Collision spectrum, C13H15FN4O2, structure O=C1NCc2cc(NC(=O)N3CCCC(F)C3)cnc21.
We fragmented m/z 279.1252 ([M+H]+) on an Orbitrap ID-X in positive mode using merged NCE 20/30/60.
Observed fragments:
104.0868,0.21  105.0444,0.05  121.0393,0.02  134.0472,0.02  148.0503,0.16  176.0454,1.00  279.1252,0.29
